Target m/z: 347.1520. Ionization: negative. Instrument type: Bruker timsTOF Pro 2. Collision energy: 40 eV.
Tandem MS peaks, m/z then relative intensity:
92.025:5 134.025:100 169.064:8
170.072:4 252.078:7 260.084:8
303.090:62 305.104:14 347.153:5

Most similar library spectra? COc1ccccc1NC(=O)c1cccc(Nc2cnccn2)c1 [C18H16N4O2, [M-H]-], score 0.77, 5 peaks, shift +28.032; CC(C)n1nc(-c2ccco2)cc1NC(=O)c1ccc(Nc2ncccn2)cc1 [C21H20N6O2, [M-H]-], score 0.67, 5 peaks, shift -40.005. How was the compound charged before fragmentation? [M-H]-. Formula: C20H20N4O2. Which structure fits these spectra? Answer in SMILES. c1cc(NC(=O)c2cccc(Nc3ncccn3)c2)cc(OC(C)C)c1.
